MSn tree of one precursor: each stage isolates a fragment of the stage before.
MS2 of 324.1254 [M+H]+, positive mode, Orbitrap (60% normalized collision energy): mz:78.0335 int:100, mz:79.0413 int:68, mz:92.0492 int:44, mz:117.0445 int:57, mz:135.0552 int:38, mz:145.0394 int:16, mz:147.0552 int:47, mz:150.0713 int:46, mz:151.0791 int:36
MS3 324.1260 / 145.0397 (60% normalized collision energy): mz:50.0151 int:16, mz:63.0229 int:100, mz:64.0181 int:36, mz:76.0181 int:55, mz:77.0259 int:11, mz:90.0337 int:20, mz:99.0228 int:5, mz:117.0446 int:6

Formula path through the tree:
C17H15FN5O+, minus C9H10FN3 gives C8H5N2O+
1. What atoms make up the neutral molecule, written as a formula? C17H14FN5O
2. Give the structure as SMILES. c1cnnn1-c1cncc(C(=O)N2CCCc3ccc(F)cc32)c1
